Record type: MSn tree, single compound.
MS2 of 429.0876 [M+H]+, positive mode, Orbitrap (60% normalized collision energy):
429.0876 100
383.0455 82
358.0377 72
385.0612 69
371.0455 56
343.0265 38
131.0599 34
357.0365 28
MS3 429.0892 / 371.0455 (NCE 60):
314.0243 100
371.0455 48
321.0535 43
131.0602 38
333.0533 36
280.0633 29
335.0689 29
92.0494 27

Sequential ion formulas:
C21H19Cl2N4O2+, minus C3H6O gives C18H13Cl2N4O+
1. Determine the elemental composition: C21H18Cl2N4O2
2. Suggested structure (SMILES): Cn1c(=O)c(-c2nc3ccc(N4CCOCC4)cc3[nH]2)c(Cl)c2cc(Cl)ccc21
